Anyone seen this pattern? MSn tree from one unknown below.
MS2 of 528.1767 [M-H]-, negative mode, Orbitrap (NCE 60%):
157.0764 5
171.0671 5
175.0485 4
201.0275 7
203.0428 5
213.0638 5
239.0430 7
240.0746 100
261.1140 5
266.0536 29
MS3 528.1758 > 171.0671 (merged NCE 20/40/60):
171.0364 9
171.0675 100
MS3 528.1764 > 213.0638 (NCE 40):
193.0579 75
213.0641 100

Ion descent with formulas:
C28H21F3N7O- -(C19H14F3N3O)-> C9H7N4-
C28H21F3N7O- -(C18H13N5O)-> C10H8F3N2-
1. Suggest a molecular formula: C28H22F3N7O
2. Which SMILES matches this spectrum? Cc1cn(-c2cc(NC(=O)c3ccc(C)c(Nc4nccc(-c5cccnc5)n4)c3)cc(C(F)(F)F)c2)cn1
3. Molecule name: Nilotinib
